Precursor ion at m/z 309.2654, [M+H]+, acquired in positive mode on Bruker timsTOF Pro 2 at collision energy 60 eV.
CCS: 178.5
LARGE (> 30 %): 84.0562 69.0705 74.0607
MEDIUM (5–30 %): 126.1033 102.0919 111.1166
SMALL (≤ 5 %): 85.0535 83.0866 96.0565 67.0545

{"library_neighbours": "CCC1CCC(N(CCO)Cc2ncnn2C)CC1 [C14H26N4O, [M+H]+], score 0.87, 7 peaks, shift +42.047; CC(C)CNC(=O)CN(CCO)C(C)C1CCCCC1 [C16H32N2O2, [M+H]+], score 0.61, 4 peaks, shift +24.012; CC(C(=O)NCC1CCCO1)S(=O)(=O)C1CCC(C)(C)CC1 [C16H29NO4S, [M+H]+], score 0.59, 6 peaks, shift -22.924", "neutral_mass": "308.2576", "formula": "C17H32N4O", "fragments": "84.0562 C3H6N3+, 74.0607 C3H8NO+, 69.0705 C5H9+", "name": "2-[(1-cyclohexylethyl)[(5-methyl-4-propyl-4H-1,2,4-triazol-3-yl)methyl]amino]ethan-1-ol", "smiles": "CCCn1c(C)nnc1CN(CCO)C(C)C1CCCCC1"}
